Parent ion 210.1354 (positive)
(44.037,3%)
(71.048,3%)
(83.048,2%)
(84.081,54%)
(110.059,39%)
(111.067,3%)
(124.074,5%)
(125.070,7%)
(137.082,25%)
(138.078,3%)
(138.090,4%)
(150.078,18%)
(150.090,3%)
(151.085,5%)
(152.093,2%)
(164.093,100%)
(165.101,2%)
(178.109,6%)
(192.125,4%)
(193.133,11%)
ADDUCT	[M+H]+
FORMULA	C9H15N5O
INSTRUMENT	Orbitrap ID-X
COLLISION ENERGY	45% (normalized)
